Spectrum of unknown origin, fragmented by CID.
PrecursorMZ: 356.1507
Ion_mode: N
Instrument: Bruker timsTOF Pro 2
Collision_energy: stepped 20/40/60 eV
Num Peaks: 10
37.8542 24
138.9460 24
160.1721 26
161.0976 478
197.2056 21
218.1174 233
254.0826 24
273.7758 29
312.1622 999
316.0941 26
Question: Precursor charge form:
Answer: [M-H]-
Question: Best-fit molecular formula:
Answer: C20H23NO5
Question: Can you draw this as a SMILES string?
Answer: Cc1oc(CN(C)C(=O)C2(c3ccccc3)CCOCC2)cc1C(=O)O
Question: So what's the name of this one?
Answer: 2-methyl-5-{[N-methyl-1-(4-phenyloxan-4-yl)formamido]methyl}furan-3-carboxylic acid
